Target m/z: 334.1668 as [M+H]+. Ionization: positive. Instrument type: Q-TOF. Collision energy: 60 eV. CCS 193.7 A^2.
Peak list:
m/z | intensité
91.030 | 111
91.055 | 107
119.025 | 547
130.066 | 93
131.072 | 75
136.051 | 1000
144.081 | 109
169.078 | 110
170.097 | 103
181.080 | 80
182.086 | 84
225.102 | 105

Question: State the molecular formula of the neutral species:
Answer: C19H19N5O
Question: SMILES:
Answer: Cc1ccccc1-n1nc(C(=O)Nc2ccc(N)nc2)c2c1CCC2
